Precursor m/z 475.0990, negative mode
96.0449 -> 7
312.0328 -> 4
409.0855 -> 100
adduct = [M+HCOO]-
neutral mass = 430.1008
candidate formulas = C21H17ClF2N4O2 (0.0 ppm), C13H23F4O9P (-1.8 ppm), C14H27N2O7PS2 (+2.5 ppm), C15H17F6N4O2P (+3.4 ppm); 148 CHNOPSFCl formulas within 5 ppm
formula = C21H17ClF2N4O2
fragments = 409.0855 C21H15ClFN4O2-, 96.0449 C5H6NO-
smiles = C=CC(=O)N1CCN(c2ncnc3c(F)c(-c4c(O)cccc4F)c(Cl)cc23)CC1
instrument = Orbitrap ID-X
collision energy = 20% (normalized)
